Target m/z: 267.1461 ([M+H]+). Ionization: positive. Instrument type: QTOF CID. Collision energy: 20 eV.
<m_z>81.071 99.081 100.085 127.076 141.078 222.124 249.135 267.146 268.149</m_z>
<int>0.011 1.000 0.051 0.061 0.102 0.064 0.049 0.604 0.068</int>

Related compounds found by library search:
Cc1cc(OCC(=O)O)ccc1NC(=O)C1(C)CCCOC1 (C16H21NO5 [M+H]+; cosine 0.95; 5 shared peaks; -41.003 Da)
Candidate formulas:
C9H19FN4O4 (-0.8 ppm), C12H18N4O3 (+3.5 ppm), C10H15FN8 (-5.8 ppm); 11 CHNOPSFCl formulas within 10 ppm
From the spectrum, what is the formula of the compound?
C12H18N4O3
Detected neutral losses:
H2O (water) to 249.135; CH3NO (formamide (or NH3 + CO)) to 222.124
Annotated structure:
CC1(C(=O)Nc2cnn(CC(N)=O)c2)CCCOC1
Which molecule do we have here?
N-[1-(carbamoylmethyl)-1H-pyrazol-4-yl]-3-methyloxane-3-carboxamide
